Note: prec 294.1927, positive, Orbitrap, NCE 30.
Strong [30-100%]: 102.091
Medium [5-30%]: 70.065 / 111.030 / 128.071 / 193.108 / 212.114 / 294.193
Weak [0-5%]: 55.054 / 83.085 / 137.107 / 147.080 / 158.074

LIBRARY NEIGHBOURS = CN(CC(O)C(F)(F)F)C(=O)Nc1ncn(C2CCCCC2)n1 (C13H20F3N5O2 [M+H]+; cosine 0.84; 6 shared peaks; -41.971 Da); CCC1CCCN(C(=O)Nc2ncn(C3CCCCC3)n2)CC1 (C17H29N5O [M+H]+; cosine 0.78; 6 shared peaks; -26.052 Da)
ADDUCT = [M+H]+
CANDIDATE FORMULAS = C14H23N5O2 (+0.8 ppm), C14H31NOS2 (+2.4 ppm), C12H28N3O3P (-4.8 ppm); 5 CHNOPSFCl formulas within 5 ppm
FORMULA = C14H23N5O2
PRECURSOR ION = C14H24N5O2+
FRAGMENTS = 212.114 C8H14N5O2+; 193.108 C9H13N4O+; 111.030 C3H3N4O+; 102.091 C5H12NO+; 70.065 C4H8N+
DIAGNOSTIC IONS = 70.065 = pyrrolinium (proline/pyrrolidine immonium)
SMILES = COC1CCN(C(=O)Nc2ncn(C3CCCCC3)n2)C1
